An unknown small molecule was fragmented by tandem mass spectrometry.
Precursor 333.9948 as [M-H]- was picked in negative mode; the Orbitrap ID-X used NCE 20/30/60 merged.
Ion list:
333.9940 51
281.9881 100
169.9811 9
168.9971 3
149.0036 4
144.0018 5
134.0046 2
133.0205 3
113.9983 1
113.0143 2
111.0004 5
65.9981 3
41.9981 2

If [M-H]- is correct, the neutral compound is 333.9948 + 1.0073 = 335.0021 Da.
Formula: C15H8Cl2FN3O, -2.3 ppm, RDBE 12 (one of 45 candidates at 5 ppm).
Working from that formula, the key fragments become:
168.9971 C7H3ClFN2-, loss of C8H4ClNO
149.0036 C8H4ClN-, loss of C7H3ClFN2O
144.0018 C6H4ClFN-, loss of C9H3ClN2O
133.0205 C7H2FN2-, loss of C8H5Cl2NO
111.0004 C6H4Cl-, loss of C9H3ClFN3O
Interpreted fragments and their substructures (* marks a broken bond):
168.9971 *C(*)=NNc1ccc(F)c(Cl)c1
144.0018 *Nc1ccc(F)c(Cl)c1
111.0004 *c1ccc(Cl)cc1
Pretty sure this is SC99, C15H8Cl2FN3O, SMILES c1c(NN=C(C#N)C(=O)c2ccc(Cl)cc2)ccc(F)c1Cl.
What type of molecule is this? Benzene and substituted derivatives / Phenylhydrazines
